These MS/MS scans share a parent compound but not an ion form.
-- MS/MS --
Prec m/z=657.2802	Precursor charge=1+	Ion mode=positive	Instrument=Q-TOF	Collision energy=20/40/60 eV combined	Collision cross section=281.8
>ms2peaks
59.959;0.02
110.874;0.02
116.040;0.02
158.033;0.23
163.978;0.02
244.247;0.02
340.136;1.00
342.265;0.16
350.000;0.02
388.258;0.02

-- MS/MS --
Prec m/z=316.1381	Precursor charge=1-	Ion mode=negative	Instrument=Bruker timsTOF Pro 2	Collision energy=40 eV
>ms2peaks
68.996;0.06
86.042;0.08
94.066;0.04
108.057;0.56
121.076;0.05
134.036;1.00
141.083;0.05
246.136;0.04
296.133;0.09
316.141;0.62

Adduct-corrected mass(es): 317.1455 from 657.2802 as [2M+Na]+, 317.1454 from 316.1381 as [M-H]-.
Q: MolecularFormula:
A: C13H18F3N5O
Q: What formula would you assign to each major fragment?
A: from the [M-H]- precursor, 296.133 C13H16F2N5O-; 134.036 C6H4N3O-; 108.057 C5H6N3-; 86.042 C4H5FN-; 68.996 CF3-
Q: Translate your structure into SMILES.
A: C1CN(CC(F)(F)F)C(C)CN1C(=O)Nc1ccnnc1C
